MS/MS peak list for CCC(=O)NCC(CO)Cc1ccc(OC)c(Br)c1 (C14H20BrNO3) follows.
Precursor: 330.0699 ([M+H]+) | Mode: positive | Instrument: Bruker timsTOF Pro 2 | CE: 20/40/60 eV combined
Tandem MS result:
145.065: 40.1 = C10H9O+; 160.089: 100.0 = C11H12O+; 198.976: 69.3 = C8H8BrO+; 274.044: 35.8 = C11H17BrNO2+; 312.060: 42.4 = C14H19BrNO2+
Collision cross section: 164.3
